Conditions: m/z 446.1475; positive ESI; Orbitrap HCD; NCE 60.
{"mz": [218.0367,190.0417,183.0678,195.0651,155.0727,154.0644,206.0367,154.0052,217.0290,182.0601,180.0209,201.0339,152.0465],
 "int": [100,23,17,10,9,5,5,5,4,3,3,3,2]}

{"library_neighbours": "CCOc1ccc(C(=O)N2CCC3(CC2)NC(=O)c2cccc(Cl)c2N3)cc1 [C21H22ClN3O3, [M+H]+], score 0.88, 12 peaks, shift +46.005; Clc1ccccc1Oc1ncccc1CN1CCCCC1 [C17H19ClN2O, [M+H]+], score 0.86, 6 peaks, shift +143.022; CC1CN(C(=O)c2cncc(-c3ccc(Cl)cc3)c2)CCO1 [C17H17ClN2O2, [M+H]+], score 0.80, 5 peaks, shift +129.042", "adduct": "[M+H]+", "neutral_mass": "445.1404", "formula": "C22H24ClN3O5", "groups": "amide, lactam, methoxy, aniline nitrogen, benzene ring, piperidine, aryl chloride", "smiles": "COc1cc(C(=O)N2CCC3(CC2)NC(=O)c2ccc(Cl)cc2N3)cc(OC)c1OC", "name": "7'-CHLORO-1-(3,4,5-TRIMETHOXYBENZOYL)-3',4'-DIHYDRO-1'H-SPIRO[PIPERIDINE-4,2'-QUINAZOLIN]-4'-ONE"}
